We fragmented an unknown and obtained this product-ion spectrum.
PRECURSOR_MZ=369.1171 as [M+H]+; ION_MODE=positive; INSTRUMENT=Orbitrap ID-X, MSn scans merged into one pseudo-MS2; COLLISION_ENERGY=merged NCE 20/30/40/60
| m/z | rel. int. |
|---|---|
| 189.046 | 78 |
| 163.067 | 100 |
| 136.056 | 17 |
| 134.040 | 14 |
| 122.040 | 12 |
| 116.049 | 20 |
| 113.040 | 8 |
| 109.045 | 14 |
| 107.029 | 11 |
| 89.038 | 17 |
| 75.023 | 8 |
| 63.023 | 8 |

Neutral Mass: 368.1085
Diagnostic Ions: 109.045 = fluorobenzyl
Formula: C19H14F2N4O2
Rdbe: 14
Groups: amide; benzene ring; pyrazole; aryl fluoride
Smiles: C=CC(=O)Nc1cc(NC(=O)c2cnn(-c3ccccc3F)c2)ccc1F
